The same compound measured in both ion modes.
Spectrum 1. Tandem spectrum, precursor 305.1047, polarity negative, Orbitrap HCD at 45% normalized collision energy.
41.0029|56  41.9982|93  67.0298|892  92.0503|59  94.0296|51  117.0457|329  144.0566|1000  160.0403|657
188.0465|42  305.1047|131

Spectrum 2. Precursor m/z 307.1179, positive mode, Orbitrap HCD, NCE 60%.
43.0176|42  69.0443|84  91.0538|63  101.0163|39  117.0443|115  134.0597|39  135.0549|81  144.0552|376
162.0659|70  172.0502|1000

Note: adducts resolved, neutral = 306.1120 from 305.1047 as [M-H]-; 306.1106 from 307.1179 as [M+H]+.
Formula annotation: C17H14N4O2. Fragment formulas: from the [M+H]+ precursor, 172.0502 C9H6N3O+, 144.0552 C8H6N3+, 91.0538 C7H7+, 69.0443 C3H5N2+, 43.0176 C2H3O+. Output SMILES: CC(=O)c1cccc(NC(=O)c2ccc(-n3cccn3)nc2)c1. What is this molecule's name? N-(3-acetylphenyl)-6-(1H-pyrazol-1-yl)nicotinamide.
